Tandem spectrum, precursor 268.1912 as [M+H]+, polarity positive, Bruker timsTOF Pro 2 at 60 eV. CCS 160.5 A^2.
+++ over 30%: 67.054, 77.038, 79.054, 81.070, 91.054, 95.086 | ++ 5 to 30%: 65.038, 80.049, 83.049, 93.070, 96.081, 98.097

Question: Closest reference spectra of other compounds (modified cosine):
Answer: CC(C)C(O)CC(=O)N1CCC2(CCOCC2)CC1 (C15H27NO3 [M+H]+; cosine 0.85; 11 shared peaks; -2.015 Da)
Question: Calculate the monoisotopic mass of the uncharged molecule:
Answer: 267.1834
Question: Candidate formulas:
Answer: C8H25N7OS (-0.8 ppm), C15H25NO3 (+1.8 ppm), C8H22FN7O2 (+7.6 ppm); 8 CHNOPSFCl formulas within 10 ppm
Question: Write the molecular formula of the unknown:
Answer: C15H25NO3
Question: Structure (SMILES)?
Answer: CC1(C)CN(C(=O)C2(C3CC3)CCOCC2)CC1O
Question: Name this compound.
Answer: 1-(4-cyclopropyloxane-4-carbonyl)-4,4-dimethylpyrrolidin-3-ol
